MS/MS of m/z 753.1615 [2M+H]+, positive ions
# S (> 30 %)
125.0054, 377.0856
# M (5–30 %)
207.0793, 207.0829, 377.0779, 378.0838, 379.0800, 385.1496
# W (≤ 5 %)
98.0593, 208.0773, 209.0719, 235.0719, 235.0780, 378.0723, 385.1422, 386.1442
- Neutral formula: C14H20N2O6S2
- Report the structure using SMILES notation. Cc1ccc(C(=O)N2CCOC(CN(CC(=O)O)S(C)(=O)=O)C2)s1
- Which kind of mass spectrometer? Bruker timsTOF Pro 2
- Energy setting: 40 eV
- Collision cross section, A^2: 251.9
